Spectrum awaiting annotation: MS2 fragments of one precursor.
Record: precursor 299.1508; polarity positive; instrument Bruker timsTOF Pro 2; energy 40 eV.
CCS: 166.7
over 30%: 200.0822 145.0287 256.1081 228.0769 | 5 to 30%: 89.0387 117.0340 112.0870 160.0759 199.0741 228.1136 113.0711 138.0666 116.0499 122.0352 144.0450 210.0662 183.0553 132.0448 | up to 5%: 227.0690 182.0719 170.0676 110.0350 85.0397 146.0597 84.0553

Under [M+H]+, neutral M equals 299.1508 - 1.0073 = 298.1435 Da.
10 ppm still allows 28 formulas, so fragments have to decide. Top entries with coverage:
C8H20ClFN8O +0.9 ppm, 83%
C16H18N4O2 +1.8 ppm, 91%
C11H19ClN8 +4.7 ppm, 57%
C9H15FN10O +7.0 ppm, 56%
Best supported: C16H18N4O2, mass error +1.8 ppm, RDBE 10.
Interpretation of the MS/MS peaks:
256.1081 C14H14N3O2+, loss of C2H5N
228.0769 C12H10N3O2+, loss of C4H9N
200.0822 C11H10N3O+, loss of C5H9NO
145.0287 C9H5O2+, loss of C7H14N4
89.0387 C7H5+, loss of C9H14N4O2
Structure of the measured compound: N-(1-ethyl-1H-pyrazol-5-yl)-2-methyl-1-oxo-1,2,3,4-tetrahydroisoquinoline-4-carboxamide, C16H18N4O2, CCn1nccc1NC(=O)C1CN(C)C(=O)c2ccccc21.
